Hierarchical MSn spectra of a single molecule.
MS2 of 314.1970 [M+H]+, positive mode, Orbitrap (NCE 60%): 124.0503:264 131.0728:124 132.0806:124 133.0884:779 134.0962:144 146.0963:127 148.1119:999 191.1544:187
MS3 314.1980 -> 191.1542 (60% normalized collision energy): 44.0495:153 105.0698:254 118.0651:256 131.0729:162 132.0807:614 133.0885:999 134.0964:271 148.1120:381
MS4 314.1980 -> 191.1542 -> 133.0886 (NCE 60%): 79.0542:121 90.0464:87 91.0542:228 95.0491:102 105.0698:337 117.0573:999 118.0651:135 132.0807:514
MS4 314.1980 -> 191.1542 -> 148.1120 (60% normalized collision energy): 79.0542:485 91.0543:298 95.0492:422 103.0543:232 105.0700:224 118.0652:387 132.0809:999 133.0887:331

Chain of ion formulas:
C17H24N5O+ -(C5H5N3O)-> C12H19N2+ -(C3H8N)-> C9H11N+
C17H24N5O+ -(C5H5N3O)-> C12H19N2+ -(C2H5N)-> C10H14N+
1. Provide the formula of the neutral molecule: C17H23N5O
2. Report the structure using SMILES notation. Cc1cccc(N2CCN(C(=O)Nc3cnn(C)c3)CC2)c1C
